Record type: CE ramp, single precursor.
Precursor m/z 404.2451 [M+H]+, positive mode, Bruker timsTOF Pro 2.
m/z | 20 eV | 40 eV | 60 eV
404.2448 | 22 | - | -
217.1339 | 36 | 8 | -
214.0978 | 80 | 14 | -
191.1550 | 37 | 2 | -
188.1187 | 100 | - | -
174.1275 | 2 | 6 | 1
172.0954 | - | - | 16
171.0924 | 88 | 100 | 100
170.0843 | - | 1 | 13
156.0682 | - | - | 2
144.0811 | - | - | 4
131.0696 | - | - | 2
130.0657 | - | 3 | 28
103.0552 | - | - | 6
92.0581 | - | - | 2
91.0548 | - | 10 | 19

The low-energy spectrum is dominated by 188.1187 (C11H14N3+), the high-energy spectrum by 171.0924 (C11H11N2+).
- Annotate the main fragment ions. 217.1339 C13H17N2O+, 214.0978 C12H12N3O+, 191.1550 C12H19N2+, 188.1187 C11H14N3+, 171.0924 C11H11N2+, 170.0843 C11H10N2+, 130.0657 C9H8N+, 91.0548 C7H7+
- Elemental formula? C24H29N5O
- Predicted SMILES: C1CN(Cc2ccccc2)CCC1NC(=O)NC(c1ccccc1)c1nccn1C
